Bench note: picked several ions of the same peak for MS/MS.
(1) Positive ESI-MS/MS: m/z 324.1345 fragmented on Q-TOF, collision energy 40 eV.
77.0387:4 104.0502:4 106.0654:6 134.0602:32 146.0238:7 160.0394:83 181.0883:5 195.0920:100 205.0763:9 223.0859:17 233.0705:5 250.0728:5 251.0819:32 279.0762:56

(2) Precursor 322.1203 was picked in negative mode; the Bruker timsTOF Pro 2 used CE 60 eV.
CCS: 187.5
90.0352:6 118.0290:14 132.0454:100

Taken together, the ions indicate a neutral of 323.1272 from 324.1345 as [M+H]+; 323.1276 from 322.1203 as [M-H]-.
1. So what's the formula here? C18H17N3O3
2. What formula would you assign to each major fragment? from the [M+H]+ precursor, 279.0762 C16H11N2O3+; 251.0819 C15H11N2O2+; 195.0920 C13H11N2+; 160.0394 C9H6NO2+; 134.0602 C8H8NO+
3. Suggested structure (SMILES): CCNC(=O)c1cccc(NC(=O)c2cc3nc(C)ccc3o2)c1
4. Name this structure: N-[3-(ethylcarbamoyl)phenyl]-5-methylfuro[3,2-b]pyridine-2-carboxamide
